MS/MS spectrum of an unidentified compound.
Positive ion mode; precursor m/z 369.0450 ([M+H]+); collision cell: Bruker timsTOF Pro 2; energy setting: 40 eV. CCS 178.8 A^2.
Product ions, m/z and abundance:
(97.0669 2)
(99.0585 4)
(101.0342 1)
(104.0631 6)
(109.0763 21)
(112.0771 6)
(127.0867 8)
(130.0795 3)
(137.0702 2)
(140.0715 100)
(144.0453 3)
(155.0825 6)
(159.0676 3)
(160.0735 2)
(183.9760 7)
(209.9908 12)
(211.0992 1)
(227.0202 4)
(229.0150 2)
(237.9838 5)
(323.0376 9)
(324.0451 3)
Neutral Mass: 368.0372
Precursor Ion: C15H18BrN2O4+
Formula: C15H17BrN2O4
Rdbe: 8
Smiles: O=C(O)CCCC(=O)N1CCNC(=O)C1c1ccc(Br)cc1
Name: 5-[2-(4-bromophenyl)-3-oxopiperazin-1-yl]-5-oxopentanoic acid
